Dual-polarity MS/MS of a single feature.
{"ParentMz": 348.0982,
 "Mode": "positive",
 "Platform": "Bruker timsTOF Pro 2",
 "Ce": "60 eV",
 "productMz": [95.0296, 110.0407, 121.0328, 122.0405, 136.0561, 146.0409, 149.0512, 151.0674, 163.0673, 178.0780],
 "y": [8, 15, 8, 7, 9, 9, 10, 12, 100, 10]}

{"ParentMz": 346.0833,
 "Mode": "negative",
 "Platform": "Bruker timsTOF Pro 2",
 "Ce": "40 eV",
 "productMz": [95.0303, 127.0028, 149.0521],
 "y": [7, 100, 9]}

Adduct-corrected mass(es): 347.0909 from 348.0982 as [M+H]+; 347.0906 from 346.0833 as [M-H]-.
Q: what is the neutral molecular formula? C17H15F2N3OS. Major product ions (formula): from the [M+H]+ precursor, 178.0780 C9H9FN3+, 149.0512 C8H6FN2+, 95.0296 C6H4F+. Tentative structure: c1cc(F)cc2nc(CNC(=O)CSc3ccc(F)cc3)n(C)c12.
